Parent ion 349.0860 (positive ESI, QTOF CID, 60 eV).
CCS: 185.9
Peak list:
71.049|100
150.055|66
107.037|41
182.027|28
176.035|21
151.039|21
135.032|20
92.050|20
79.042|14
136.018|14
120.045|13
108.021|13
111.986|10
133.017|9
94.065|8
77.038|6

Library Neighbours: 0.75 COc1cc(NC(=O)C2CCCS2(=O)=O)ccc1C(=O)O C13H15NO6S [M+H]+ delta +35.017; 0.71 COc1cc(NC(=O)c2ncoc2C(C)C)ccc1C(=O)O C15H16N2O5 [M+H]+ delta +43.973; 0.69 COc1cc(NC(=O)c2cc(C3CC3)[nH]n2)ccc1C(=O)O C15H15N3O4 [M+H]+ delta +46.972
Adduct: [M+H]+
Neutral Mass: 348.0780
Candidate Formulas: C16H16N2O5S (+2.1 ppm), C14H21O6PS (-2.7 ppm), C19H13ClN4O (+2.7 ppm), C15H19Cl2FN2O2 (-5.9 ppm); 113 CHNOPSFCl formulas within 10 ppm
Formula: C16H16N2O5S
Fragments: 182.027 C8H8NO2S+; 176.035 C9H6NO3+; 151.039 C8H7O3+; 150.055 C8H8NO2+; 135.032 C7H5NO2+; 107.037 C6H5NO+; 92.050 C6H6N+; 71.049 C4H7O+
Smiles: COc1cc(NC(=O)c2csc(C3CCCO3)n2)ccc1C(=O)O
